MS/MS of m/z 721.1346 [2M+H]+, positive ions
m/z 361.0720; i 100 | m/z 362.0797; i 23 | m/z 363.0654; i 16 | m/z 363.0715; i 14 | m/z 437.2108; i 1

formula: C15H18Cl2N2O4
instrument: Bruker timsTOF Pro 2
collision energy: 40 eV
ccs: 243.5
